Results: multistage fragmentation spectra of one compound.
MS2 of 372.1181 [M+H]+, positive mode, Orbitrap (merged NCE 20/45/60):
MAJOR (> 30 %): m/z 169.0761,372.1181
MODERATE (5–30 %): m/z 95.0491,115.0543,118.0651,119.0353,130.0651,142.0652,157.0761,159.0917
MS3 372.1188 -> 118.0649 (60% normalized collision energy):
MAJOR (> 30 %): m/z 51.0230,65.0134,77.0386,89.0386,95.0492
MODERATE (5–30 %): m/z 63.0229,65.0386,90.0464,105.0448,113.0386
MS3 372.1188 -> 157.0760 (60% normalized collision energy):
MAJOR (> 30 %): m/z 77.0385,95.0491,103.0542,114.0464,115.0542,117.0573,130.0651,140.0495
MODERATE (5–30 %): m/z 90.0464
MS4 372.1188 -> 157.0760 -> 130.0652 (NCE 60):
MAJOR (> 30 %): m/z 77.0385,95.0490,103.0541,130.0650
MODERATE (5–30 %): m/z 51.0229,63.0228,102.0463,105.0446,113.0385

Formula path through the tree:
C17H13F3N7+ -(C7H4F3N5)-> C10H9N2+ -(CHN)-> C9H8N+
1. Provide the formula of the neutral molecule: C17H12F3N7
2. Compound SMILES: FC(F)(F)c1nc(N2Cc3cnn(-c4ccccc4)c3C2)c2[nH]cnc2n1
